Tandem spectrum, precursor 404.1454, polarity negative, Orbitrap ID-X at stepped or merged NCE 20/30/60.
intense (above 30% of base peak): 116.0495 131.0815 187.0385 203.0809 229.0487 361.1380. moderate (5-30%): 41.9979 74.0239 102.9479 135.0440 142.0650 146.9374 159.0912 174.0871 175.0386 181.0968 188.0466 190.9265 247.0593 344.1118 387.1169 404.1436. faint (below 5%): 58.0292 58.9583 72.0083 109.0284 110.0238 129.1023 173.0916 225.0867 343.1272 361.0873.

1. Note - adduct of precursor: [M-H]-
2. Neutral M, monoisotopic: 405.1536
3. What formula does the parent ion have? C19H22N3O7-
4. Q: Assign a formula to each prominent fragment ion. 387.1169 C19H19N2O7-, 361.1380 C18H21N2O6-, 344.1118 C18H18NO6-, 229.0487 C13H9O4-, 181.0968 C9H13N2O2-, 131.0815 C5H11N2O2-, 74.0239 C2H4NO2-, 41.9979 CNO-
5. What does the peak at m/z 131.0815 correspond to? C5H11N2O2-
6. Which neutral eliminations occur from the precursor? H3N (ammonia) to 387.1169, CHNO (isocyanic acid) to 361.1380
7. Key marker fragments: 74.0239 = glycinate, 41.9979 = cyanate
8. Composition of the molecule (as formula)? C19H23N3O7
9. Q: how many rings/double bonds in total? 10
10. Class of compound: Organic acids and derivatives > Carboxylic acids and derivatives
11. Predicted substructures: carboxylic acid; amide; phenol; urea; benzene ring
12. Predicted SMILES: Cc1c(CCC(=O)NC(CCCNC(N)=O)C(=O)O)c(=O)oc2cc(O)ccc12
13. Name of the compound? EiM07-28460
